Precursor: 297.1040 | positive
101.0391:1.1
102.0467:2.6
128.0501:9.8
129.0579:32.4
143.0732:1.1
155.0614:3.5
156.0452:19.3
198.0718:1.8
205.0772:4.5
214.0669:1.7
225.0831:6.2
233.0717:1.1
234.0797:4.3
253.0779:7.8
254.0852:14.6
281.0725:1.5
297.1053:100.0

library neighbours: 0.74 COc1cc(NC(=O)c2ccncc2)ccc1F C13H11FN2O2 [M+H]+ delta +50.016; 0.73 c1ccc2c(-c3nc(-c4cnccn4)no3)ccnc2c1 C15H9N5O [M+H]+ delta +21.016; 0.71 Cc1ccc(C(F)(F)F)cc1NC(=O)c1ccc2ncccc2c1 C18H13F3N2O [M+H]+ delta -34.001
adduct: [M+H]+
formula: C17H13FN2O2
fragments: 254.0852 C15H11FN2O+; 156.0452 C7H7FNO2+; 128.0501 C6H7FNO+
smiles: COc1ccc(F)c(NC(=O)c2ccc3ncccc3c2)c1
instrument: Bruker timsTOF Pro 2
collision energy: stepped 20/40/60 eV
ccs: 173.5
